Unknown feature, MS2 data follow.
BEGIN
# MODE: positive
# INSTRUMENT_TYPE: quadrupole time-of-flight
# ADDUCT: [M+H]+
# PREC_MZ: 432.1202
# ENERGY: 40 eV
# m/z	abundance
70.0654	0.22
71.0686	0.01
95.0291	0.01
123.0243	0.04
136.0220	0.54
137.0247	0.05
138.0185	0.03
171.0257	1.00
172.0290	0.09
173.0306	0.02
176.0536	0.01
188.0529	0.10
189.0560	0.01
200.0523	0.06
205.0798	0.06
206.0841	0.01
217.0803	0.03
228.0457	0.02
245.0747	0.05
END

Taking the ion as [M+H]+, the neutral mass is 432.1202 - 1.0073 = 431.1129 Da.
We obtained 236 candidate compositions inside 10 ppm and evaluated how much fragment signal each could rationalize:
C16H14F5N7O2 0.0 ppm, 100%
C11H20F2N7O7P -0.2 ppm, 100%
C24H21N3OS2 +0.7 ppm, 100%
C16H17N9O4S +1.2 ppm, 100%
C21H19F2N3O3S +3.3 ppm, 100%
The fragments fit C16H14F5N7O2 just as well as C21H19F2N3O3S, but the true formula is C21H19F2N3O3S (+3.3 ppm, RDBE 13).
Breaking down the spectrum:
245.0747 C13H13N2OS+, loss of C8H7F2NO2
205.0798 C11H13N2S+, loss of C10H7F2NO3
188.0529 C11H10NS+, loss of C10H10F2N2O3
171.0257 C8H5F2O2+, loss of C13H15N3OS
136.0220 C7H6NS+, loss of C14H14F2N2O3
123.0243 C7H4FO+, loss of C14H16FN3O2S
70.0654 C4H8N+, loss of C17H12F2N2O3S; pyrrolinium (proline/pyrrolidine immonium)
Which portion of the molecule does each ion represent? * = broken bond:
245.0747 *CC(=O)N1CCCC1c1nc2ccccc2s1
205.0798 *N1CCCC1c1nc2ccccc2s1
188.0529 *CCCC(*)c1nc2ccccc2s1
171.0257 *C(=O)c1ccccc1OC(F)F
Identification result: N-{2-[2-(1,3-benzothiazol-2-yl)pyrrolidin-1-yl]-2-oxoethyl}-2-(difluoromethoxy)benzamide (C21H19F2N3O3S) with SMILES O=C(NCC(=O)N1CCCC1c1nc2ccccc2s1)c1ccccc1OC(F)F.
